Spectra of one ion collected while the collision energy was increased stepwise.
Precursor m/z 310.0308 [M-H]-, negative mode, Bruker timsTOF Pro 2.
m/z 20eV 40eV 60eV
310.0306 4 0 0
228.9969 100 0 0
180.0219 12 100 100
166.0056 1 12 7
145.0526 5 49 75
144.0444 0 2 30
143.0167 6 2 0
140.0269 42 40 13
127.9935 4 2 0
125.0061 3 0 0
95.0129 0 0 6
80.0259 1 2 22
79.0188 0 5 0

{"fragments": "180.0219 C9H7ClNO-, 166.0056 C8H5ClNO-, 145.0526 C9H7NO-, 144.0444 C9H6NO-, 140.0269 C7H7ClN-", "formula": "C14H14ClNO3S", "smiles": "Cc1ccc(Cl)cc1NC(=O)CS(=O)c1ccoc1C"}
